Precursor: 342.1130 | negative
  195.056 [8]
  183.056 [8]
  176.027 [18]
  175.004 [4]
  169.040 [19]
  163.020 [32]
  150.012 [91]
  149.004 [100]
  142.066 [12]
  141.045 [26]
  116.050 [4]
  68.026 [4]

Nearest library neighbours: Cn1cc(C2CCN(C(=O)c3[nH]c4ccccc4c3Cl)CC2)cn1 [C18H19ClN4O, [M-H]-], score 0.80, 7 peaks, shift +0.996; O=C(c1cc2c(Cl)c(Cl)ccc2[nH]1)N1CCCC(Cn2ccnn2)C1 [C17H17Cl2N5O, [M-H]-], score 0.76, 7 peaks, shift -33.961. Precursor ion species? [M-H]-. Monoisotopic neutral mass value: 343.1200. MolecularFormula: C17H18ClN5O. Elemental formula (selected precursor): C17H17ClN5O-. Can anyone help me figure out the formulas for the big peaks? 195.056 C12H7N2O-, 183.056 C11H7N2O-, 169.040 C10H5N2O-, 150.012 C8H5ClN-, 149.004 C8H4ClN-, 141.045 C9H5N2-, 116.050 C8H6N-, 68.026 C2H2N3-. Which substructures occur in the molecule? amide; benzene ring; indole; piperidine; aryl chloride. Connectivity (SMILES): O=C(c1[nH]c2ccccc2c1Cl)N1CCCC(Cn2ccnn2)C1. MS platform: Bruker timsTOF Pro 2. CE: 60 eV. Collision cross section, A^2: 177.3.
